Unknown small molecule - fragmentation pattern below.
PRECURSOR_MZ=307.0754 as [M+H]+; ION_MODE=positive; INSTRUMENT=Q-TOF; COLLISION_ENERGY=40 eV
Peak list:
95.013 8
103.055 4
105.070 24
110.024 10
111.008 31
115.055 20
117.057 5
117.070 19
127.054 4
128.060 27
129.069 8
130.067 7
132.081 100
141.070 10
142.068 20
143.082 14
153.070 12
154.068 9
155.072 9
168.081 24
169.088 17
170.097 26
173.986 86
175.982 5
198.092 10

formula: C14H14N2O4S
smiles: NS(=O)(=O)c1ccc(C(=O)N2CCc3ccccc3C2)o1
